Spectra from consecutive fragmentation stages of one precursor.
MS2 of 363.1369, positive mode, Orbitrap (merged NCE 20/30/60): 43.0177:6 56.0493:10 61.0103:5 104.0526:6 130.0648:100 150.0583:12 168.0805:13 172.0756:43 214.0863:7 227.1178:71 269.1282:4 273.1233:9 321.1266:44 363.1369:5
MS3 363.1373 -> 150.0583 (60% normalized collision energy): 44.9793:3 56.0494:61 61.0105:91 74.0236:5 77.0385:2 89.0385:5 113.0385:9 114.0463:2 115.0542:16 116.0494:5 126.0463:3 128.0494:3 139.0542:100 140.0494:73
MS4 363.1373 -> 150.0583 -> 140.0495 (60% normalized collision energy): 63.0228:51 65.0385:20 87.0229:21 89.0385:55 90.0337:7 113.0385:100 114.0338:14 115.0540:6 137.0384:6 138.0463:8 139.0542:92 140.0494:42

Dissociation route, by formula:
C18H23N2O4S+ -(C13H11NO2)-> C5H12NO2S+
Q: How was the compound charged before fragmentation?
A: [M+H]+
Q: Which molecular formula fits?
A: C18H22N2O4S
Q: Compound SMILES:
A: CSCCC(NC(=O)CCn1cc(C(C)=O)c2ccccc21)C(=O)O
